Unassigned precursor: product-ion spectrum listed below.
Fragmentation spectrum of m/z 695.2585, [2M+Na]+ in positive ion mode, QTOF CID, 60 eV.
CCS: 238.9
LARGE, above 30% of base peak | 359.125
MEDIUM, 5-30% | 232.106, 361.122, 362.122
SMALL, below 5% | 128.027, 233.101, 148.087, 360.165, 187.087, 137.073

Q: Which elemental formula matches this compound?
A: C16H21ClN4O2
Q: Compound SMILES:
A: CN(Cc1cc(Cl)cn1C)C(=O)C1CCCOC1c1ncc[nH]1
Q: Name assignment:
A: (2R,3R)-N-[(4-chloro-1-methyl-1H-pyrrol-2-yl)methyl]-2-(1H-imidazol-2-yl)-N-methyloxane-3-carboxamide
